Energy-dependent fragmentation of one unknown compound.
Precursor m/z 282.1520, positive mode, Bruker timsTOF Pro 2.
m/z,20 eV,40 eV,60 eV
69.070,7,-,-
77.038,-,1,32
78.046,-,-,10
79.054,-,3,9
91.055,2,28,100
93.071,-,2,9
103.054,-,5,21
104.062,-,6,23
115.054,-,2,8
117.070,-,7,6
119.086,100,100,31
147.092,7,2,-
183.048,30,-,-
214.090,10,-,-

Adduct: [M+H]+
Chemical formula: C15H23NO2S
SMILES: Cc1cc(C)c(S(=O)(=O)N(C)C(C)C2CC2)c(C)c1
